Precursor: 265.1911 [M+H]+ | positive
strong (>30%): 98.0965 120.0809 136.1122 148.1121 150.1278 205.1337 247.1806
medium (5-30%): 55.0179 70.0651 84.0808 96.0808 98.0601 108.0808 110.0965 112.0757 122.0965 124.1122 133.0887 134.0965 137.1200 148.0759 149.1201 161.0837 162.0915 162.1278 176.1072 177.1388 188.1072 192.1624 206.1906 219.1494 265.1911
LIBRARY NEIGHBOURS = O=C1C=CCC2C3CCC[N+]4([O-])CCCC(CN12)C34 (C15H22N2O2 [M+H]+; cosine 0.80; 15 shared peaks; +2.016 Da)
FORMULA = C15H24N2O2
PRECURSOR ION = C15H25N2O2+
FRAGMENTS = 205.1337 C12H17N2O+; 148.1121 C10H14N+; 136.1122 C9H14N+
CLASS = Alkaloids and derivatives > Lupin alkaloids > Matrine alkaloids
SMILES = O=C1CCCC2C3CCC[N+]4([O-])CCCC(CN12)C34
NAME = Oxymatrine
INSTRUMENT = Orbitrap ID-X
COLLISION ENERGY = NCE 60
